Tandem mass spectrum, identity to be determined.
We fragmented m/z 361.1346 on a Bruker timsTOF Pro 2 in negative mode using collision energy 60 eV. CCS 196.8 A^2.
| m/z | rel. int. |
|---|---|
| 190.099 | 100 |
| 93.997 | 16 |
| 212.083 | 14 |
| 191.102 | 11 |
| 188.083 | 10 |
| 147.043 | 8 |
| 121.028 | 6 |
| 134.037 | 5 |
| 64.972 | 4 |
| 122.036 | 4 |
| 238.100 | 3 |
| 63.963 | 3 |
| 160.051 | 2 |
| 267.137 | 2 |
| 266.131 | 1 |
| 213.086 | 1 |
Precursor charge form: [M-H]-. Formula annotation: C17H22N4O3S. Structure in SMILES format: CNS(=O)(=O)c1cccc(C(=O)Nc2cc(C3CCCCC3)[nH]n2)c1.
